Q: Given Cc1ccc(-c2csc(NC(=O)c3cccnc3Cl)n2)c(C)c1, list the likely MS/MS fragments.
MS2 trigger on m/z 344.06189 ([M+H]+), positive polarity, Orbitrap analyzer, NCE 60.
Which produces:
[76.01789 2 "C5H2N+" / 111.99468 8 "C5H3ClN+" / 129.06965 4 / 130.00521 16 / 130.07747 8 / 139.98956 100 "C6H3ClNO+" / 173.02930 2 "C10H7NS+"]
